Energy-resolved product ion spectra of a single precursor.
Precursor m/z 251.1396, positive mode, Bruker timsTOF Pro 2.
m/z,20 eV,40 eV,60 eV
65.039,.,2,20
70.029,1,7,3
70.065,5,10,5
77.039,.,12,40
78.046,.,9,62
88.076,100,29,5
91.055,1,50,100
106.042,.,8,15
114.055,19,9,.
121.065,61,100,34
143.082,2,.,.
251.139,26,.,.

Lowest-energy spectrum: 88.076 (C4H10NO+) on top. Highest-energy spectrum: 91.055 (C7H7+) on top.
1. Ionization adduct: [M+H]+
2. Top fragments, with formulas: 121.065 C8H9O+, 114.055 C5H8NO2+, 106.042 C7H6O+, 91.055 C7H7+, 88.076 C4H10NO+, 78.046 C6H6+, 77.039 C6H5+, 65.039 C5H5+
3. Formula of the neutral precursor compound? C13H18N2O3
4. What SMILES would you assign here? COc1cccc(CNC(=O)N2CCOCC2)c1
